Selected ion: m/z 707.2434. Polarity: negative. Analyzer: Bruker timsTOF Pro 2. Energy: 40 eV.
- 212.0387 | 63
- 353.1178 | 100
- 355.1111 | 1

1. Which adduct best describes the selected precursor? [2M-H]-
2. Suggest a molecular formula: C16H22N2O5S
3. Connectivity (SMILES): CCC1(C(=O)O)CCCN1S(=O)(=O)c1ccc(C)c(NC(C)=O)c1
4. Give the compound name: 1-(3-acetamido-4-methylbenzenesulfonyl)-2-ethylpyrrolidine-2-carboxylic acid
